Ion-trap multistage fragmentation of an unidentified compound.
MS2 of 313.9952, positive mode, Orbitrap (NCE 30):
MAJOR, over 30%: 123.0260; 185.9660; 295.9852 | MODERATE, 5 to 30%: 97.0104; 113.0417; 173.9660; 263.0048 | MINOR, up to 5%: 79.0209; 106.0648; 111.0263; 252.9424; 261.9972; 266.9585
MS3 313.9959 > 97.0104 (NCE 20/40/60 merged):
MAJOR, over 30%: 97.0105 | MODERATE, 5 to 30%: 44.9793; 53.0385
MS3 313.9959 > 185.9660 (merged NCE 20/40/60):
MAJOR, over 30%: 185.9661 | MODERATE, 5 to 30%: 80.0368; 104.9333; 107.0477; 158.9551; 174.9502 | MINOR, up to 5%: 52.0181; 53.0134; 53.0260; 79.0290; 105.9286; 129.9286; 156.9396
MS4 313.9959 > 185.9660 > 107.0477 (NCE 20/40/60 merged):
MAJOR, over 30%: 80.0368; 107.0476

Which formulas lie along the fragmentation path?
C11H13BrN3OS+ -(C6H8BrN3O)-> C5H5S+
C11H13BrN3OS+ -(C6H8OS)-> C5H5BrN3+ -(Br)-> C5H5N3+
Adduct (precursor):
[M+H]+
Top-ranked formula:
C11H12BrN3OS
Canonical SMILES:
Cc1ccsc1C(O)CNc1ncc(Br)cn1
